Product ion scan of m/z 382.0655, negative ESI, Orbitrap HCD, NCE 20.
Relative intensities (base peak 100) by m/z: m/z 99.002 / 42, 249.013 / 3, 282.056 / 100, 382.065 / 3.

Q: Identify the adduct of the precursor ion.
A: [M-H]-
Q: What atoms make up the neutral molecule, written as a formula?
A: C19H14FN3O3S
Q: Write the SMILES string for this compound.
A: O=C(Nc1nccs1)C(c1cc(F)ccc1O)N1Cc2ccccc2C1=O
